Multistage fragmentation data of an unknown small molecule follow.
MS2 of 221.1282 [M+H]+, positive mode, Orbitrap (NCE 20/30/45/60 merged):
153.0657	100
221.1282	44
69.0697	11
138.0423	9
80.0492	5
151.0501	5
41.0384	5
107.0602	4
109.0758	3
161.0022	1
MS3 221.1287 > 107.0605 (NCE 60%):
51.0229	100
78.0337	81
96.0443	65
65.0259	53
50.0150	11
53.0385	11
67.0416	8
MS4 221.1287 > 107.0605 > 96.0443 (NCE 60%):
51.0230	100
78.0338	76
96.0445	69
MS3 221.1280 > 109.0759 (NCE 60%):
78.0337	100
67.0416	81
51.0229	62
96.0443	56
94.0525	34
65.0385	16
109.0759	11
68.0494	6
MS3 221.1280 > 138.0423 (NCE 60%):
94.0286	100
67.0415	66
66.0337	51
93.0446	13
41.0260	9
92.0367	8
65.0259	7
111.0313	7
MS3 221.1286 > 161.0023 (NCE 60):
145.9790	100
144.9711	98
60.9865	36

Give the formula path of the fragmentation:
C12H17N2O2+ -(C6H10O2)-> C6H7N2+
C12H17N2O2+ -(C6H8O2)-> C6H9N2+
C12H17N2O2+ -(C6H11)-> C6H6N2O2+
Q: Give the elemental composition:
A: C12H16N2O2
Q: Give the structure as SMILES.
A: CN(c1cc(C(=O)O)ccn1)C1CCCC1
